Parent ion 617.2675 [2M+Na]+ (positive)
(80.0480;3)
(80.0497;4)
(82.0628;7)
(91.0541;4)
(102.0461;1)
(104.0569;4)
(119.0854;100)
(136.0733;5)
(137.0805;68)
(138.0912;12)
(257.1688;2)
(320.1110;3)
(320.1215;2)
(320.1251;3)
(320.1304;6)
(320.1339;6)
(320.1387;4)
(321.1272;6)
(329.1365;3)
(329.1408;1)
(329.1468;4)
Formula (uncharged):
C15H23NO3S
Are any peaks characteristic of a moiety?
91.0541 = benzyl/tropylium
Report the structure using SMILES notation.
Cc1ccc(C)c(CS(=O)(=O)C(C)C(=O)NC(C)C)c1
Which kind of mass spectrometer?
Bruker timsTOF Pro 2
Collision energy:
60 eV
CCS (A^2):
248.1
